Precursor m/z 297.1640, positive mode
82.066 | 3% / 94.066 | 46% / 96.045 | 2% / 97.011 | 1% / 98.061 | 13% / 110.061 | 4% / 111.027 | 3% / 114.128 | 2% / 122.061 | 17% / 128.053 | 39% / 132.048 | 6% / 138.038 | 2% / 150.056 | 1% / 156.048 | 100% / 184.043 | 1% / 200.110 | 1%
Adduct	[M+H]+
Neutral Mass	296.1558
Candidate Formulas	C13H18F2N6 (+2.1 ppm), C15H24N2O2S (+3.0 ppm), C20H21FO (-3.1 ppm), C11H24N2O7 (-5.5 ppm), C12H28N2O2S2 (-8.4 ppm); 22 CHNOPSFCl formulas within 10 ppm
Formula	C15H24N2O2S
Fragments	156.048 C7H10NOS+; 132.048 C5H10NOS+; 128.053 C6H10NS+; 122.061 C7H8NO+; 110.061 C6H8NO+; 98.061 C5H8NO+; 94.066 C6H8N+; 82.066 C5H8N+
Smiles	CCN(C(=O)C1CSC2(C)CCC(=O)N12)C1CCCC1
Instrument	Bruker timsTOF Pro 2
Collision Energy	40 eV
